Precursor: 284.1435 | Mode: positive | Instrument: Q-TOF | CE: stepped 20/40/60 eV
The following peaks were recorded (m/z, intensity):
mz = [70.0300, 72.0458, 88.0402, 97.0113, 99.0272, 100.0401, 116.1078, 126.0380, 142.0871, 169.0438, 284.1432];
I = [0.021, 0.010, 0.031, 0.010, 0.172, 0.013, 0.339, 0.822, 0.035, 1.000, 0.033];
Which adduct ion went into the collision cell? [M+H]+. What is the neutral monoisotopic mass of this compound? 283.1354. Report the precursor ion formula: C13H22N3O2S+. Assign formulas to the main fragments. 169.0438 C7H9N2OS+; 126.0380 C6H8NS+; 116.1078 C6H14NO+. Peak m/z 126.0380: C6H8NS+. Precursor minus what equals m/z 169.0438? C6H13NO. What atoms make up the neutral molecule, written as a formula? C13H21N3O2S. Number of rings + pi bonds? 5. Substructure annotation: urea, morpholine, thiazole. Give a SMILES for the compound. CCc1cnc(CNC(=O)N2CCOCC2CC)s1.
